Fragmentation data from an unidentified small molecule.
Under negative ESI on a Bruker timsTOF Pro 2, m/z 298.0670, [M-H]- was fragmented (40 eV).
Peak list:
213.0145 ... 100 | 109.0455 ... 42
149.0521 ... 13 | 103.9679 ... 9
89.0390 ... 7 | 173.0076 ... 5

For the [M-H]- case the neutral comes to 298.0670 + 1.0073 = 299.0743 Da.
formula_candidates=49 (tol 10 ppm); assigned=C12H14FN3O3S; error=+1.0 ppm; rdbe=7
Key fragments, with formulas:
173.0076 C7H6FO2S-, loss of C5H7N3O
109.0455 C7H6F-, loss of C5H7N3O3S
89.0390 C7H5-, loss of C5H8FN3O3S
The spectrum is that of 2-fluoro-6-methyl-N-[5-(propan-2-yl)-1,3,4-oxadiazol-2-yl]benzene-1-sulfonamide, C12H14FN3O3S, SMILES Cc1cccc(F)c1S(=O)(=O)Nc1nnc(C(C)C)o1.
Isomers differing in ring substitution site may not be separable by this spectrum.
